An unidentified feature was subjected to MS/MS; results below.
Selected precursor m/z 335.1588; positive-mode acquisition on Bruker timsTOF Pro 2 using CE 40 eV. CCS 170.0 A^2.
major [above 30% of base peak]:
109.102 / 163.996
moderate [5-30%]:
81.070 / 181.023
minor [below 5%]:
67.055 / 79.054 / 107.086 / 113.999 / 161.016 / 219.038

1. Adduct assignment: [M+H]+
2. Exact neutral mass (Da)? 334.1504
3. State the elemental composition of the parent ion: C15H22F3N2O3+
4. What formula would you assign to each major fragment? 219.038 C8H6F3N2O2+, 181.023 C5H4F3N2O2+, 163.996 C5HF3NO2+, 161.016 C5H3F2N2O2+, 109.102 C8H13+, 107.086 C8H11+, 81.070 C6H9+, 67.055 C5H7+
5. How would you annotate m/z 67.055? C5H7+
6. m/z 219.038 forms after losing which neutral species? C7H16O
7. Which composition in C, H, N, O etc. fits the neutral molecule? C15H21F3N2O3
8. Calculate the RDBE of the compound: 5
9. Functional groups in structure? amide; trifluoromethyl
10. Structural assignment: CCOC1CC(NC(=O)c2ncoc2C(F)(F)F)C1(CC)CC
11. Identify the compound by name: N-(3-ethoxy-2,2-diethylcyclobutyl)-5-(trifluoromethyl)-1,3-oxazole-4-carboxamide
